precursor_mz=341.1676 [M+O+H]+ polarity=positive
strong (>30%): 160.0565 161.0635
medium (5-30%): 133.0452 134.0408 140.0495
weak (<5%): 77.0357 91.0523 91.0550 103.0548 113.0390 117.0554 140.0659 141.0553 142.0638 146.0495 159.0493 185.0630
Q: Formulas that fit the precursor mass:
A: C12H23ClF2N6 (+4.1 ppm), C20H21FN2O (+5.0 ppm), C10H19F3N8O (+6.2 ppm); 32 CHNOPSFCl formulas within 10 ppm
Q: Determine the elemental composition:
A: C20H21FN2O
Q: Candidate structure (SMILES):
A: CN(Cc1cc(F)cc2cccnc12)CC(O)Cc1ccccc1
Q: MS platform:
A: Bruker timsTOF Pro 2
Q: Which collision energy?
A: 60 eV
Q: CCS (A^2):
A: 175.4
